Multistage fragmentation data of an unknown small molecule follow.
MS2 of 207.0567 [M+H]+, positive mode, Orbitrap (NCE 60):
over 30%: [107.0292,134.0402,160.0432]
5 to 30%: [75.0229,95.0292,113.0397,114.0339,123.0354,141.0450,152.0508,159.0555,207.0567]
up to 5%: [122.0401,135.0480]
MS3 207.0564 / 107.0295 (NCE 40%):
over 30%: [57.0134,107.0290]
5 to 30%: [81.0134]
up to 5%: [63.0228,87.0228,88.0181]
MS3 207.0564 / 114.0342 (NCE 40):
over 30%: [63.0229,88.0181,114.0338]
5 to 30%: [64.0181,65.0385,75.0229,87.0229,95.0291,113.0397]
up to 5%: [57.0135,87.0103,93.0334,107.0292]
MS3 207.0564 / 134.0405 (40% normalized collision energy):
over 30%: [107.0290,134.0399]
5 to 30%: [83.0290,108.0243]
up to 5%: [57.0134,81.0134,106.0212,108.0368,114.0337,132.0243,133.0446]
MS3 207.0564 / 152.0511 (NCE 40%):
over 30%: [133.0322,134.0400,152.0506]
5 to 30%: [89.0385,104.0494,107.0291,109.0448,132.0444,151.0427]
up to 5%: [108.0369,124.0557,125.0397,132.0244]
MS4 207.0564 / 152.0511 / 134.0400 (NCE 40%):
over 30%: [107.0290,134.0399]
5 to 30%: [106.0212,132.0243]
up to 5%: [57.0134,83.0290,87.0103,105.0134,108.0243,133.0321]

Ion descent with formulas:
C10H8FN2O2+, minus C2HNO gives C8H7FNO+, minus H2O gives C8H5FN+
Question: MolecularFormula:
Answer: C10H7FN2O2
Question: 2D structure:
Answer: O=C(O)c1ccn(-c2ccccc2F)n1
